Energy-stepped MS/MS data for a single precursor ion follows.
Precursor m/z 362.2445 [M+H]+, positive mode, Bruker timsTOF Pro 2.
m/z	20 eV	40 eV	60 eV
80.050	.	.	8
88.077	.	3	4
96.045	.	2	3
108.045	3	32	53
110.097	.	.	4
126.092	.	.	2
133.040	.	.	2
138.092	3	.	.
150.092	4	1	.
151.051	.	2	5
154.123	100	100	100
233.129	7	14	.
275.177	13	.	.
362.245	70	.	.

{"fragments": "275.177 C16H23N2O2+; 233.129 C13H17N2O2+; 154.123 C9H16NO+; 108.045 C6H6NO+", "formula": "C20H31N3O3", "smiles": "CC(C)Oc1ccc(CNC(=O)CC2(N3CCOCC3)CCCC2)cn1"}
